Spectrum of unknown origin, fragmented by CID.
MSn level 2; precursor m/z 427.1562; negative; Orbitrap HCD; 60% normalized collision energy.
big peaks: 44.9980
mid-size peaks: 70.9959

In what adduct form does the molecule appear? [M+HCOO]-. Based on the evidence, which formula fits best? C19H22N6OS. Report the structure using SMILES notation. Cc1ccsc1CCC(=O)N1CC2CN(c3ccc4nncn4n3)CC2C1.
